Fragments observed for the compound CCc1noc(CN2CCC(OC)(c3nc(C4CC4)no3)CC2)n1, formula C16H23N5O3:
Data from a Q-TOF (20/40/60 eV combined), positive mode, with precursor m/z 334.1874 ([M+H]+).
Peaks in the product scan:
strong (>30%): 236.1402 [C12H18N3O2+]
medium (5-30%): 163.0873 [C9H11N2O+] 204.1139 [C11H14N3O+] 206.1294 [C11H16N3O+]
weak (<5%): 95.0605 [C5H7N2+] 110.0603 [C6H8NO+] 126.0917 [C7H12NO+] 302.1610 [C15H20N5O2+] 334.1874 [C16H24N5O3+]
CCS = 186.2
